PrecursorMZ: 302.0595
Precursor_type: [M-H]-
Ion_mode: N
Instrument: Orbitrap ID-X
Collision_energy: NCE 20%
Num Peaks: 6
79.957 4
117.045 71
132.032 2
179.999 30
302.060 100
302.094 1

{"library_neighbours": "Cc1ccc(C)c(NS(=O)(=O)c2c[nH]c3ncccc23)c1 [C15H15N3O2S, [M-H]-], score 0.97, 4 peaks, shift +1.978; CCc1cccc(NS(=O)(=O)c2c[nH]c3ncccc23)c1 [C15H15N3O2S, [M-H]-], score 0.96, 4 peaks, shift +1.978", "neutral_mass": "303.0678", "candidate_formulas": "C14H16ClF2NS (+2.5 ppm), C14H13N3O3S (-3.3 ppm), C8H12F3N3O6 (-3.4 ppm), C8H18ClN3O5S (+4.0 ppm); 25 CHNOPSFCl formulas within 5 ppm", "formula": "C14H13N3O3S", "fragments": "179.999 C7H4N2O2S-, 117.045 C7H5N2-, 79.957 O3S-", "groups": "methoxy, aniline nitrogen, sulfonamide, benzene ring, pyridine", "smiles": "COc1ccccc1NS(=O)(=O)c1c[nH]c2ncccc12"}
